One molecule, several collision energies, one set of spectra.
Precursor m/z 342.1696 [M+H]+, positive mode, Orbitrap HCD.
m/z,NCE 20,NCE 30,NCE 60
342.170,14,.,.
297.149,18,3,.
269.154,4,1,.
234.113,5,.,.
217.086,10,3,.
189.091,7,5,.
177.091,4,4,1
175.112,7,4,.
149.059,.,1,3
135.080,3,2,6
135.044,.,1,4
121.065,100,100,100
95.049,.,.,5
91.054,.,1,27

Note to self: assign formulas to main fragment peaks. 217.086 C13H13O3+; 121.065 C8H9O+; 91.054 C7H7+
State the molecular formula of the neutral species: C20H23NO4
2D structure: COc1cccc(CNC(=O)COc2cccc3c2OC(C)(C)C3)c1
Which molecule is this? 2-[(2,2-dimethyl-2,3-dihydro-1-benzofuran-7-yl)oxy]-N-[(3-methoxyphenyl)methyl]acetamide
